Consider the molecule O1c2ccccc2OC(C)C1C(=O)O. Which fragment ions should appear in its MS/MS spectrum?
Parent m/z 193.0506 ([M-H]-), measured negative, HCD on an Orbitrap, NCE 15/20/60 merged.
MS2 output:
{108.0212|51 [C6H4O2-] 109.0290|57 [C6H5O2-] 149.0602|100 [C9H9O2-] 193.0501|15 [C10H9O4-]}
